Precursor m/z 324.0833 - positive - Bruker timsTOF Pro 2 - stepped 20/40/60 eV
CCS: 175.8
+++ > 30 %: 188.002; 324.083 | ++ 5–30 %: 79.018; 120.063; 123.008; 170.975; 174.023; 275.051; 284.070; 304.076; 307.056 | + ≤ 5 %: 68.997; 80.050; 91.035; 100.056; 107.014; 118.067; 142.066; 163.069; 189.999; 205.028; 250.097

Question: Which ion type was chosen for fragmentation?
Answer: [M+H]+
Question: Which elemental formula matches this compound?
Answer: C11H15F2N3O4S
Question: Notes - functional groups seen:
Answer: amide, secondary amine, sulfonamide, piperidine, furan
Question: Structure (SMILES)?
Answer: Cc1oc(C(=O)NC2CNCCC2(F)F)cc1S(N)(=O)=O
